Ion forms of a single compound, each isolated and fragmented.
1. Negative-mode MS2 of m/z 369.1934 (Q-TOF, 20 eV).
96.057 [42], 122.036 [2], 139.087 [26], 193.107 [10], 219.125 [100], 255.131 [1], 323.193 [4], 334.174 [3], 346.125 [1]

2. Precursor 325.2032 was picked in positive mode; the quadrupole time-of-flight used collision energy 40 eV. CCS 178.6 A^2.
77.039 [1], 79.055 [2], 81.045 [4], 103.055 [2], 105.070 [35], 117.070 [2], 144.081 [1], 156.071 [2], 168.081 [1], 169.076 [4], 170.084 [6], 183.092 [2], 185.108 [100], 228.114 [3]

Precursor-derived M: 324.1952 from 369.1934 as [M+HCOO]-; 324.1959 from 325.2032 as [M+H]+.
formula: C19H24N4O
fragments: from the [M+H]+ precursor, 185.108 C12H13N2+; 170.084 C11H10N2+; 169.076 C11H9N2+; 105.070 C8H9+; 81.045 C4H5N2+
smiles: C#CC(NC(=O)NCc1nccn1CCc1ccccc1)C(C)C
name: 3-(4-methylpent-1-yn-3-yl)-1-{[1-(2-phenylethyl)-1H-imidazol-2-yl]methyl}urea
